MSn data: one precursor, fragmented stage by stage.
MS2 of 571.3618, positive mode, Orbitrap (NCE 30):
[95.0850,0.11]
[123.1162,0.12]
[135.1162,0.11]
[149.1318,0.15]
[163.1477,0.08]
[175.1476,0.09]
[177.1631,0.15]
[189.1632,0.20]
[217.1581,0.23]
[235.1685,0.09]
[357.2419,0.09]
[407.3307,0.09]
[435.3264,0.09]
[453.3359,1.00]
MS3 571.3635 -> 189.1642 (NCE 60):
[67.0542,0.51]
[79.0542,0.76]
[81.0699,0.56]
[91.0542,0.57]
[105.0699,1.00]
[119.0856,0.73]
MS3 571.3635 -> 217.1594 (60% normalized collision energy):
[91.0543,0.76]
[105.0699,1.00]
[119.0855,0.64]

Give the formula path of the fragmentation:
C34H51O7+ -(C20H30O7)-> C14H21+
C34H51O7+ -(C19H30O6)-> C15H21O+
Adduct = [M+H]+
Formula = C34H50O7
Class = Triterpenoids
Smiles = CC1(C(=O)O)CCC2(C)CCC3(C)C(=CC(=O)C4C5(C)CCC(OC(=O)CCC(=O)O)C(C)(C)C5CCC43C)C2C1
Name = carbenoxolone
